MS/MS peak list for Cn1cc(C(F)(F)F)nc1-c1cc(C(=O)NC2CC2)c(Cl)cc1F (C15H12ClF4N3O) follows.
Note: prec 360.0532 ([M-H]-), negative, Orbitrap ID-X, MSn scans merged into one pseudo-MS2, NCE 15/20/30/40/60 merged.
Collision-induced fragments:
MAJOR (over 30%):
275.0192
MODERATE (5 to 30%):
151.9903 [C7H3ClNO-], 257.0086, 259.9959, 360.0524 [C15H11ClF4N3O-]
MINOR (up to 5%):
88.0001, 102.0157, 211.0481, 232.0011, 239.0427
